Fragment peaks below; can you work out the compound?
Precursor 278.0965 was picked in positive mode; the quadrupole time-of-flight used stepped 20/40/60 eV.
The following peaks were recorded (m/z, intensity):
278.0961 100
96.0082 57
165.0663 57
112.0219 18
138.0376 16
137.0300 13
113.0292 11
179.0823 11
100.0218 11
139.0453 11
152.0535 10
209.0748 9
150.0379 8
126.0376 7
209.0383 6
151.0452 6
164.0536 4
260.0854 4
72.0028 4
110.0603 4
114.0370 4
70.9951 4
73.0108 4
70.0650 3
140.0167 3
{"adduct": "[M+H]+", "fragments": "179.0823 C9H11N2O2+; 165.0663 C8H9N2O2+; 138.0376 C7H8NS+; 137.0300 C7H7NS+; 113.0292 C5H7NS+; 112.0219 C5H6NS+; 100.0218 C4H6NS+; 96.0082 C4H2NO2+", "formula": "C13H15N3O2S", "groups": "amide, piperidine, thiazole", "smiles": "c1conc1C(=O)N1CCCCC1c1nc(C)cs1"}
